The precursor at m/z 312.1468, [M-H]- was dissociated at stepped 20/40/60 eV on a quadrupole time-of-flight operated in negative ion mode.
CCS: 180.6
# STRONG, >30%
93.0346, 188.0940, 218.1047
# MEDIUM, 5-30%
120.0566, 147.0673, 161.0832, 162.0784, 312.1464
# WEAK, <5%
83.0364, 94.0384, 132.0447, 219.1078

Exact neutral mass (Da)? 313.1539. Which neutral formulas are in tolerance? C16H19N5O2 (+0.6 ppm), C12H27NO6S (-5.9 ppm), C9H24N5O5P (+8.2 ppm); 25 CHNOPSFCl formulas within 10 ppm. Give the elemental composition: C16H19N5O2. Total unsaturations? 10. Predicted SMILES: CCc1cc(NCC(O)COc2ccccc2)n2ncnc2n1.
